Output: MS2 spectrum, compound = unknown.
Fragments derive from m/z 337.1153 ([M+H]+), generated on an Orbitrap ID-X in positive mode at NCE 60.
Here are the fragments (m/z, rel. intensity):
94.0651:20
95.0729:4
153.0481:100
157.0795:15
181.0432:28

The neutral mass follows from [M+H]+ as 337.1153 - 1.0073 = 336.1080 Da.
Searched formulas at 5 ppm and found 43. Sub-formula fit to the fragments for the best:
C15H20N4OS2 +0.5 ppm, 100%
C12H21FN4O2S2 -2.9 ppm, 100%
C12H18F2N4O3S +3.7 ppm, 100%
C13H25N2O2PS2 -4.4 ppm, 100%
Rather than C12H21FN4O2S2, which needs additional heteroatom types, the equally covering C15H20N4OS2 is selected (+0.5 ppm, RDBE 8).
MS2 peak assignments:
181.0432 C8H9N2OS+, loss of C7H12N2S
157.0795 C7H13N2S+, loss of C8H8N2OS
153.0481 C7H9N2S+, loss of C8H12N2OS
Top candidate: N-(4-tert-butyl-1,3-thiazol-2-yl)-2-[(4,6-dimethyl-2-pyrimidinyl)sulfanyl]acetamide, C15H20N4OS2, SMILES Cc1cc(C)nc(SCC(=O)Nc2nc(C(C)(C)C)cs2)n1
